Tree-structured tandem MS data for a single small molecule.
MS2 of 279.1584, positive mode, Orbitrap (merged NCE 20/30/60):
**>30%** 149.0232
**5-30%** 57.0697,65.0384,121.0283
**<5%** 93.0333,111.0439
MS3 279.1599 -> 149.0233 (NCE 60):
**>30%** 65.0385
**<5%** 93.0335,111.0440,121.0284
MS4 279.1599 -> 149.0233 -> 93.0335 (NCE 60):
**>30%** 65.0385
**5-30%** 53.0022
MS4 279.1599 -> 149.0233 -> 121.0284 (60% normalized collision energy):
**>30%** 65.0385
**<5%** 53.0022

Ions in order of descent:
C16H23O4+ -(C8H18O)-> C8H5O3+ -(C2O2)-> C6H5O+
C16H23O4+ -(C8H18O)-> C8H5O3+ -(CO)-> C7H5O2+
What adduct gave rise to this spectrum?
[M+H]+
What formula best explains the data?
C16H22O4
Any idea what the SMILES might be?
CCCCOC(=O)c1ccccc1C(=O)OCCCC
Proper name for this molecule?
dibutyl phthalate
